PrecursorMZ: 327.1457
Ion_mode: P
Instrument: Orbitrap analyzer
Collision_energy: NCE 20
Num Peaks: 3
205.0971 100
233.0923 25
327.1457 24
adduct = [M+H]+
neutral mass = 326.1379
formula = C17H18N4O3
fragments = 233.0923 C12H13N2O3+; 205.0971 C11H13N2O2+
smiles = c1ncccc1NC(=O)CN1CCN(c2ccccc2OC)C1=O
